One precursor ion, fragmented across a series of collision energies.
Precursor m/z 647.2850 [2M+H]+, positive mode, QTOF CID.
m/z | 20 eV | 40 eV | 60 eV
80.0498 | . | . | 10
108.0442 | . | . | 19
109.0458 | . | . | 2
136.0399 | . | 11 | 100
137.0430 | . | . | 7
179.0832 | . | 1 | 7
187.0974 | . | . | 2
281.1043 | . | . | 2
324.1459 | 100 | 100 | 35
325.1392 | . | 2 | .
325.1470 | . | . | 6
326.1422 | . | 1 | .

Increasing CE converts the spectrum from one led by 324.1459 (C17H18N5O2+) to one led by 136.0399 (C7H6NO2+).
1. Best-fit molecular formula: C17H17N5O2
2. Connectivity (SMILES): Cn1ccc(C(=O)N2CCN(c3cc(C#N)ccn3)CC2)cc1=O
